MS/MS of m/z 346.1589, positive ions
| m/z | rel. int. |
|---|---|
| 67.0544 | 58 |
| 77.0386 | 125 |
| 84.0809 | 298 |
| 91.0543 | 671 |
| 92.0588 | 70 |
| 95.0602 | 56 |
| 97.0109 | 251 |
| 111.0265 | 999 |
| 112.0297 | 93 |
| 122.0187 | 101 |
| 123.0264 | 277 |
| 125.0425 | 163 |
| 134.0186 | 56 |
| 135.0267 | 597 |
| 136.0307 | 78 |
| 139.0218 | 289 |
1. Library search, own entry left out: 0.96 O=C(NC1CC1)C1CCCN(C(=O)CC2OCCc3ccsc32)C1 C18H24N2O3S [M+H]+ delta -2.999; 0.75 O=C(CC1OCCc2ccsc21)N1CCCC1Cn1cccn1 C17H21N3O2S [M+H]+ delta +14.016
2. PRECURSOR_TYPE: [M+H]+
3. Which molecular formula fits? C18H23N3O2S
4. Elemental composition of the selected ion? C18H24N3O2S+
5. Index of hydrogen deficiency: 9
6. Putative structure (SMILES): Cc1cnn(C2CCCN(C(=O)CC3OCCc4ccsc43)C2)c1
7. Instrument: Bruker timsTOF Pro 2
8. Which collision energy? 60 eV
9. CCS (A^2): 170.6
